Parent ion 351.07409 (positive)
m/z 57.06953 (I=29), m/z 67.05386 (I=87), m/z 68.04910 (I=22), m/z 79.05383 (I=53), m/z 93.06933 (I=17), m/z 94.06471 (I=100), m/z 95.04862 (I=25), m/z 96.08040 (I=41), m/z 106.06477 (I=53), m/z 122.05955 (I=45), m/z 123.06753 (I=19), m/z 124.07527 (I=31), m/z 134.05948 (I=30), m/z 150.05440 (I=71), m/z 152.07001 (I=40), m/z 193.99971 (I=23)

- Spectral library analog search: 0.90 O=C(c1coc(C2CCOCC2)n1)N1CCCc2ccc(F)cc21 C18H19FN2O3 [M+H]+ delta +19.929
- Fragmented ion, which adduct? [M+H]+
- Formula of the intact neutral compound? C16H15ClN2O5
- Diagnostic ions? 57.06953 = butyl cation
- Annotation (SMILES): O=C(Nc1cc2c(cc1Cl)OCO2)c1coc(C2CCOCC2)n1
- Which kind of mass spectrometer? Orbitrap ID-X
- Collision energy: NCE 60
